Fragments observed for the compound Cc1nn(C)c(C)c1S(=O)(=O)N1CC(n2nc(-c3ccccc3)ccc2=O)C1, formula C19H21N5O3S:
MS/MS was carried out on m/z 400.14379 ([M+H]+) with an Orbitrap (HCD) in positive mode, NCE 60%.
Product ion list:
{210.10244, 0.04}
{199.08646, 0.06}
{198.07889, 0.06}
{197.07098, 0.11}
{196.08704, 0.05}
{173.07111, 0.10}
{173.03794, 1.00}
{149.10727, 0.04}
{137.10712, 0.06}
{137.08195, 0.04}
{136.09927, 0.14}
{125.07072, 0.14}
{123.09146, 0.30}
{115.05397, 0.05}
{109.07577, 0.10}
{56.04929, 0.79}
